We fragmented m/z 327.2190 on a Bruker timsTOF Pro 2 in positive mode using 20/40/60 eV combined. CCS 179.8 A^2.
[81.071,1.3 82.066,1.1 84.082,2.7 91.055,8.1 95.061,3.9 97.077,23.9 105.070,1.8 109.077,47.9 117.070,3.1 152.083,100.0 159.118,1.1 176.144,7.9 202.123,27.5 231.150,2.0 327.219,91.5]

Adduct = [M+H]+
Neutral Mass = 326.2107
Formula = C19H26N4O
Fragments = 202.123 C13H16NO+; 152.083 C7H10N3O+; 109.077 C6H9N2+
Diagnostic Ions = 91.055 = benzyl/tropylium
Smiles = Cc1cc(CNC(=O)N2CCCC2(C)Cc2ccccc2)n(C)n1
